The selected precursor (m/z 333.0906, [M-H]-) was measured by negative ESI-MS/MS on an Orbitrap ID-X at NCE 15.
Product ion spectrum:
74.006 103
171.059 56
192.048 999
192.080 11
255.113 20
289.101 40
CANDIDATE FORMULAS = C17H11FN6O (+0.1 ppm), C19H14F4O (-0.6 ppm), C16H18N2O4S (-2.5 ppm), C9H23N2O7PS (+4.5 ppm), C9H24ClN4O3PS (-4.9 ppm); 46 CHNOPSFCl formulas within 5 ppm
FORMULA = C16H18N2O4S
RDBE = 9
NP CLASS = Amino acids and Peptides; β-lactams
NAME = penicillin g
SMILES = CC1(C)SC2C(NC(=O)Cc3ccccc3)C(=O)N2C1C(=O)O
